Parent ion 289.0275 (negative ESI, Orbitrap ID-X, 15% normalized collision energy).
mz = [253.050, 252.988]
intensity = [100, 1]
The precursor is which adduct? [M+Cl]-. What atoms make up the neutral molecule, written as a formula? C15H10O4. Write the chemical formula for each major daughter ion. 253.050 C15H9O4-. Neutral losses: ClH (hydrogen chloride) to 253.050. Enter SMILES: O=c1cc(-c2ccc(O)cc2)oc2cccc(O)c12. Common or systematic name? 4',5-Dihydroxyflavone.
